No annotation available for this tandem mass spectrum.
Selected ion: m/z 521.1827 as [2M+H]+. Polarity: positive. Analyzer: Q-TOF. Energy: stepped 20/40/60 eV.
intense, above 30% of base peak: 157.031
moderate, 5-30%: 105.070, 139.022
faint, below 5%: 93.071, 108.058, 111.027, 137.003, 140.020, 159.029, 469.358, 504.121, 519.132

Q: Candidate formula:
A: C15H16O2S
Q: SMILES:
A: Cc1ccccc1S(=O)(=O)C(C)c1ccccc1
